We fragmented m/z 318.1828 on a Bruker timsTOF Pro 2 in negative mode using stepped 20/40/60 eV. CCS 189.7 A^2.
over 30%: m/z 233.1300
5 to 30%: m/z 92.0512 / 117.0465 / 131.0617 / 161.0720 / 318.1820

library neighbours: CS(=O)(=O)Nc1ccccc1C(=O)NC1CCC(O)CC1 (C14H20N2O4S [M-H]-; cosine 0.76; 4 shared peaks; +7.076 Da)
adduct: [M-H]-
neutral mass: 319.1896
formula: C17H25N3O3
fragments: 233.1300 C13H17N2O2-, 161.0720 C9H9N2O-, 131.0617 C8H7N2-, 117.0465 C7H5N2-, 92.0512 C6H6N-
smiles: CC(C)NC(=O)Nc1ccc(C(=O)N2CCOCC2(C)C)cc1
